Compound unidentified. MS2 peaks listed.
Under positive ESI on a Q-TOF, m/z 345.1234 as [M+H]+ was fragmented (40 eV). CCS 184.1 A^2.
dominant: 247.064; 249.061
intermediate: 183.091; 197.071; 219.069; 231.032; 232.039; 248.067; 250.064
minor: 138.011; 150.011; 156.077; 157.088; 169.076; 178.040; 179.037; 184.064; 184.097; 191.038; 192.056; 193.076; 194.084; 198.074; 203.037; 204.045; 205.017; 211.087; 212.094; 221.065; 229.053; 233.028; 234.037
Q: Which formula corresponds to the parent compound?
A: C16H17ClN6O
Q: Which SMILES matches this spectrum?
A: CC(C)c1c(C(=O)NCc2nnc[nH]2)cnn1-c1ccccc1Cl
